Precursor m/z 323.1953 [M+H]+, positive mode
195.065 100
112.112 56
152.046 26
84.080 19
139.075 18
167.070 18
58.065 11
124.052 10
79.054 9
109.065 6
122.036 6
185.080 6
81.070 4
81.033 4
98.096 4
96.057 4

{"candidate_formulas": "C18H27FN2S (+0.4 ppm), C10H23FN8O3 (+1.0 ppm), C15H25F3N2O2 (+3.8 ppm), C17H26N2O4 (-3.8 ppm); 10 CHNOPSFCl formulas within 5 ppm", "formula": "C17H26N2O4", "smiles": "CCN1CCCC1CNC(=O)c1cc(OC)c(OC)c(OC)c1", "instrument": "Orbitrap ID-X", "collision_energy": "NCE 60%"}
